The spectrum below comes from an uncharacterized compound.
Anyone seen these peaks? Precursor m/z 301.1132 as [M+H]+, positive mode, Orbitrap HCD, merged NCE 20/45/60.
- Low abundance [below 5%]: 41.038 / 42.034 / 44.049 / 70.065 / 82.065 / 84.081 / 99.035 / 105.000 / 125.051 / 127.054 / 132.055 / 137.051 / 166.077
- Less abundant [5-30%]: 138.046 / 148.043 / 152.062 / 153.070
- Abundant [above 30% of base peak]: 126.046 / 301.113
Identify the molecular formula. C12H17FN4O2S. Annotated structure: CN(CC1CN(c2ncncc2F)C1)S(=O)(=O)C1CC1. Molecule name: N-{[1-(5-fluoropyrimidin-4-yl)azetidin-3-yl]methyl}-N-methylcyclopropanesulfonamide.
